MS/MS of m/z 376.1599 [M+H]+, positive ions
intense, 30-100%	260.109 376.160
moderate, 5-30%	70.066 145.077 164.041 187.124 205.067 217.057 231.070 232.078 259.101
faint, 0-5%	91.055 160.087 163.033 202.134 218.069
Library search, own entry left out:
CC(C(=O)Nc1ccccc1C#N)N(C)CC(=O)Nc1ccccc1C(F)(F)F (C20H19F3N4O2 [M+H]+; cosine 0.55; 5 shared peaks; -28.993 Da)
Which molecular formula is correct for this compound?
C21H21N5S
Structure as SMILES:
Cc1ccc(-n2c(SCc3cccc(C#N)c3)nnc2N2CCCC2)cc1
Common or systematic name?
3-({[4-(4-methylphenyl)-5-(pyrrolidin-1-yl)-4H-1,2,4-triazol-3-yl]sulfanyl}methyl)benzonitrile
Which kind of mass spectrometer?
Bruker timsTOF Pro 2
Which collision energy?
20/40/60 eV combined
Collision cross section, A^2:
188.8
